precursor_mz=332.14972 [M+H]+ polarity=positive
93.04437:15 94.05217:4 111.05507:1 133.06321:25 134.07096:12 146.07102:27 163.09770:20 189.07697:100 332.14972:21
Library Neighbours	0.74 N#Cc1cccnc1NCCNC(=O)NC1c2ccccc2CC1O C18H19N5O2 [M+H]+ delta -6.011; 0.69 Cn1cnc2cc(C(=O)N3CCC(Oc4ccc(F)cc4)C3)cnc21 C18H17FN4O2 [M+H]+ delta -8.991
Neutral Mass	331.1433
Formula	C19H17N5O
Rdbe	14
Smiles	c1cccn2c(CCNC(=O)Nc3cccc4ccccc34)nnc12
Name	1-naphthalen-1-yl-3-[2-([1,2,4]triazolo[4,3-a]pyridin-3-yl)ethyl]urea
Instrument	Orbitrap ID-X
Collision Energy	stepped or merged NCE 15/20/60
